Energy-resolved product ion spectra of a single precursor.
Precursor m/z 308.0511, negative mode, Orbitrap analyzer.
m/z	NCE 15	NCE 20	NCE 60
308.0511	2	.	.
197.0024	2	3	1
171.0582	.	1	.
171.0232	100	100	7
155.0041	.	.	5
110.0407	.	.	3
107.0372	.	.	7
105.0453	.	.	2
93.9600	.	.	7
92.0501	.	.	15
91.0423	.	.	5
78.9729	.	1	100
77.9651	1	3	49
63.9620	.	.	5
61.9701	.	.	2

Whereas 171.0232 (C6H7N2O2S-) is the most intense fragment under gentle conditions, 78.9729 (HNO2S-) prevails under harsh ones.
{"adduct": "[M-H]-", "formula": "C13H12FN3O3S", "class": "Benzenoids > Benzene and substituted derivatives > Benzenesulfonamides", "smiles": "NS(=O)(=O)c1ccc(NC(=O)Nc2ccc(F)cc2)cc1"}
